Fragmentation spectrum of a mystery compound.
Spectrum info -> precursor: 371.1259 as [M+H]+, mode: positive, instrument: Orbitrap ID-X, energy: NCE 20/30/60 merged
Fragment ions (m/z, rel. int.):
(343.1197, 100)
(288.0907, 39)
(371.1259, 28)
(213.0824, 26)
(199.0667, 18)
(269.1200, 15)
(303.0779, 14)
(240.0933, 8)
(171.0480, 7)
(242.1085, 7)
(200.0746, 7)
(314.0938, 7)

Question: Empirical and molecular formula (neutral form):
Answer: C17H15FN6O3
Question: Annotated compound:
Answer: Tedizolid
Question: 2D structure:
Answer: Cn1nnc(-c2ccc(-c3ccc(N4CC(CO)OC4=O)cc3F)cn2)n1
